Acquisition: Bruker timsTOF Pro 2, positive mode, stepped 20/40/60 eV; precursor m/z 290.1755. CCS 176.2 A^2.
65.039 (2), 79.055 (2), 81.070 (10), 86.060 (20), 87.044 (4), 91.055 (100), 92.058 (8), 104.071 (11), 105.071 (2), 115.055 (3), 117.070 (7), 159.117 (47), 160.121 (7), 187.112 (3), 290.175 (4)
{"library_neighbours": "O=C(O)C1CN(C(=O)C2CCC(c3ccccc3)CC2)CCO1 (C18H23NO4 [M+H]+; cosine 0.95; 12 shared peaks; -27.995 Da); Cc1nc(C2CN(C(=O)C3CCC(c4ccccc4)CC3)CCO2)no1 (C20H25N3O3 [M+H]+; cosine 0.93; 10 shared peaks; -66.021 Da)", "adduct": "[M+H]+", "neutral_mass": "289.1678", "formula": "C17H23NO3", "fragments": "159.117 C12H15+; 117.070 C9H9+; 104.071 C4H10NO2+; 91.055 C7H7+; 87.044 C4H7O2+; 86.060 C4H8NO+; 81.070 C6H9+", "smiles": "c1ccccc1C1CCC(C(=O)NCCCC(=O)O)CC1"}
